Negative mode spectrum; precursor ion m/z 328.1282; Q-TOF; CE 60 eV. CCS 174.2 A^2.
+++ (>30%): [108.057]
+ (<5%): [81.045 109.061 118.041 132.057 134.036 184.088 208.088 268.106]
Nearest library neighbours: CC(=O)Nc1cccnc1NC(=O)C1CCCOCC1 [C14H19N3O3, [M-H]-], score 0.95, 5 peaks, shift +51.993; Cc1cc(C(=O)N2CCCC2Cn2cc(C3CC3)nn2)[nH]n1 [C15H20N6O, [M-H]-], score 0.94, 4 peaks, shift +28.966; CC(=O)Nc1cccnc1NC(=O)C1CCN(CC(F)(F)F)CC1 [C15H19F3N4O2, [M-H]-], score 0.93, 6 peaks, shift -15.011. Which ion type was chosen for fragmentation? [M-H]-. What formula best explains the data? C15H18F3N3O2. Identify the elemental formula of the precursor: C15H17F3N3O2-. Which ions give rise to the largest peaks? 134.036 C6H4N3O-; 108.057 C5H6N3-. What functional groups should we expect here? amide, pyridine, trifluoromethyl. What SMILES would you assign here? CC(=O)Nc1cccnc1NC(=O)C1CCCC(C(F)(F)F)C1.
